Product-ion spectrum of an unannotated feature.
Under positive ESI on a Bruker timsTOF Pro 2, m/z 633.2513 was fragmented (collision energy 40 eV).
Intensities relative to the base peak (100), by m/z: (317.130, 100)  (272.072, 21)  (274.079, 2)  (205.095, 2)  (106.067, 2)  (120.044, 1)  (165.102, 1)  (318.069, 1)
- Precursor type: [2M+H]+
- Based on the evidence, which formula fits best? C17H17FN2O3
- What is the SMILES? c1cc(F)cc(OCC(=O)Nc2cccc(C(=O)NCC)c2)c1
